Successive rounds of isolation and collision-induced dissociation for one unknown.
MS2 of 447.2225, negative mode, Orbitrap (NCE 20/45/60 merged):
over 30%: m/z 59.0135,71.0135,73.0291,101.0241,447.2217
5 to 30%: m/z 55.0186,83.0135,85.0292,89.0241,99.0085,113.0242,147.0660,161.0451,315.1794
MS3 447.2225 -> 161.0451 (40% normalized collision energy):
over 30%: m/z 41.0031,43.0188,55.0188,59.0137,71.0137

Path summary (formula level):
C21H35O10- -(C15H26O5)-> C6H9O5-
- What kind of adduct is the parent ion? [M-H]-
- Which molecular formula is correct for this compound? C21H36O10
- Structure, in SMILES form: CC1(C)C2CCC(COC3OC(COC4OCC(O)(CO)C4O)C(O)C(O)C3O)C1C2
